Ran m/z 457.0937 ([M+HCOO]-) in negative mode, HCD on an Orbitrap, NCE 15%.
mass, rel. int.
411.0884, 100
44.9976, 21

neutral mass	412.0957
formula	C19H22Cl2N2O4
precursor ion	C20H23Cl2N2O6-
fragments	411.0884 C19H21Cl2N2O4-
smiles	CCOc1c(Cl)cc(C(=O)NCC(c2ccco2)N2CCOCC2)cc1Cl
